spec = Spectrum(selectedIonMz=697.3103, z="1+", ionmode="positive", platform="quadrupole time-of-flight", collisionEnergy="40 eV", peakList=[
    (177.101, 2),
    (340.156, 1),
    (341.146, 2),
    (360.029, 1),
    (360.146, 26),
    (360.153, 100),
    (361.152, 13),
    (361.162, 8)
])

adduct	[2M+Na]+
neutral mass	337.1602
formula	C17H21F2N3O2
groups	amide, urea, benzene ring, pyrrolidine
smiles	NC(=O)C12CCCC1CN(C(=O)NC(c1ccccc1)C(F)F)C2
